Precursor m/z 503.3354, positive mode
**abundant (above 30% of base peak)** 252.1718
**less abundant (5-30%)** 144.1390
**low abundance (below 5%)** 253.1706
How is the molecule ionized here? [2M+H]+. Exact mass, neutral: 251.1634. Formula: C13H21N3O2. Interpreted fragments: 252.1718 C13H22N3O2+, 144.1390 C8H18NO+. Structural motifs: amide, alcohol, pyrrolidine, pyrazole. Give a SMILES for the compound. Cc1[nH]ncc1C(=O)N1CCC(CO)(C(C)C)C1. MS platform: Bruker timsTOF Pro 2. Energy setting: 40 eV. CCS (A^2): 224.7.
